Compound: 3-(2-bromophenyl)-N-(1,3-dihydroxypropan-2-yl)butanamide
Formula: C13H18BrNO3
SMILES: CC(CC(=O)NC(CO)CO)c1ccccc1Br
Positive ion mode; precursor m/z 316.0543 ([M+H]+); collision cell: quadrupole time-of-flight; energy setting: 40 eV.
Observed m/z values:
BIG PEAKS (>30%) at m/z 104.0628,182.9808.
MID-SIZE PEAKS (5-30%) at m/z 74.0604,92.0708,103.0556,168.9662.
SMALL PEAKS (<5%) at m/z 77.0380,78.0459,298.0413.
CCS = 157.6
